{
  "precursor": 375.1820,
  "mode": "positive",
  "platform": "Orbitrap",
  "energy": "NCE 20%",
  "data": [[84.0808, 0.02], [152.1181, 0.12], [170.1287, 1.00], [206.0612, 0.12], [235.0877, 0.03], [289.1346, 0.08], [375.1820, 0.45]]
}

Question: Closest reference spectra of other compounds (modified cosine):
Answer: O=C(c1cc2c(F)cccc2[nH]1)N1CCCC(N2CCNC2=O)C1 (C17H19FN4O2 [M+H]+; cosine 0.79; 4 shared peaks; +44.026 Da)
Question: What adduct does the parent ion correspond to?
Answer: [M+H]+
Question: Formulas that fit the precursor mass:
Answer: C14H23F5N4O2 (+1.6 ppm), C18H27FO7 (+1.7 ppm), C19H23FN4O3 (-1.9 ppm), C21H26O6 (+4.8 ppm); 42 CHNOPSFCl formulas within 5 ppm
Question: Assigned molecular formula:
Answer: C19H23FN4O3
Question: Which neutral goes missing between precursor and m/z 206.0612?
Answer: C8H15N3O
Question: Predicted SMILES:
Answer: O=C(C1CCN(c2ccc(F)cc2)C1=O)N1CCC(N2CCNC2=O)CC1
